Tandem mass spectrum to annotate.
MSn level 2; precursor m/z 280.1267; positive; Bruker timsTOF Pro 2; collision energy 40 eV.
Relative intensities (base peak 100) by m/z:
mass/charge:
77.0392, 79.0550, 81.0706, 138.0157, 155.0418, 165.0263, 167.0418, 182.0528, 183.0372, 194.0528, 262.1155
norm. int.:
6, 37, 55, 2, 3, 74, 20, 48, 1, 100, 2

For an [M+H]+ ion, the uncharged species has mass 280.1267 - 1.0073 = 279.1194 Da.
Only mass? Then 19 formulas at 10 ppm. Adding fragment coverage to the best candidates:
C9H21N5OS2 +2.4 ppm, 65%
C14H15F2N3O +4.0 ppm, 71%
C10H22N3O2PS +8.6 ppm, 55%
C7H12F3N9 +9.5 ppm, 71%
Fragment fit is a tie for C14H15F2N3O and C7H12F3N9. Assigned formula C14H15F2N3O (+4.0 ppm, RDBE 8).
Breaking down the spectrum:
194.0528 C9H6F2N3+, loss of C5H10O
182.0528 C8H6F2N3+, loss of C6H10O
167.0418 C8H5F2N2+, loss of C6H11NO
165.0263 C8H3F2N2+, loss of C6H13NO
81.0706 C6H9+, loss of C8H7F2N3O
Each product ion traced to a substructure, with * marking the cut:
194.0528 *CNc1cnc2cc(F)c(F)cc2n1
182.0528 *Nc1cnc2cc(F)c(F)cc2n1
167.0418 *c1cnc2cc(F)c(F)cc2n1
165.0263 *c1cnc2cc(F)c(F)cc2n1
Formula C14H15F2N3O - structure OC1CCC(CNc2cnc3cc(F)c(F)cc3n2)C1.
